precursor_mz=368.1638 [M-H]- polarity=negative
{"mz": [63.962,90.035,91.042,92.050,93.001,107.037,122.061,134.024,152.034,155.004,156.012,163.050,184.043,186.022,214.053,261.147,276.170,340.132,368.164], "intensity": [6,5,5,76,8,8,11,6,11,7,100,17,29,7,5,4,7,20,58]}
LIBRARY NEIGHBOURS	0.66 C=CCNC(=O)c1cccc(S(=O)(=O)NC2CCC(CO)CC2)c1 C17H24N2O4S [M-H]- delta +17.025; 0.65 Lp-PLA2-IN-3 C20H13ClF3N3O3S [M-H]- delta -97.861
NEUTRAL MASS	369.1722
FORMULA	C17H27N3O4S
NAME	amisulpride
SMILES	CCN1CCCC1CNC(=O)c1cc(S(=O)(=O)CC)c(N)cc1OC
INSTRUMENT	Orbitrap ID-X, MSn scans merged into one pseudo-MS2
COLLISION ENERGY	NCE 20/30/40/60 merged
